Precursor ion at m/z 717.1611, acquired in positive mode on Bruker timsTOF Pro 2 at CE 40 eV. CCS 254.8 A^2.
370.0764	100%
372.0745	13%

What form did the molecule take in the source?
[2M+Na]+
Elemental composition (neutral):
C17H18ClN3OS
